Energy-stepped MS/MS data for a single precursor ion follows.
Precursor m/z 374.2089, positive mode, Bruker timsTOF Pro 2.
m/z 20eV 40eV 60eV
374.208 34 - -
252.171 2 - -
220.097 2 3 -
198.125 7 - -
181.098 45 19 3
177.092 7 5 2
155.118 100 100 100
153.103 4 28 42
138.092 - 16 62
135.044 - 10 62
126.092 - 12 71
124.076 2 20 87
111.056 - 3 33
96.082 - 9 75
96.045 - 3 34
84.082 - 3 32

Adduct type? [M+H]+. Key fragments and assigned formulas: 181.098 C9H13N2O2+, 155.118 C8H15N2O+, 153.103 C8H13N2O+, 138.092 C8H12NO+, 135.044 C8H7O2+, 126.092 C7H12NO+, 124.076 C7H10NO+, 111.056 C5H7N2O+. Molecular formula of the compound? C20H27N3O4. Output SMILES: c1cc2c(cc1C(C)(C)CNC(=O)N1CCCC3C(=O)N(C)CC31)OCO2.
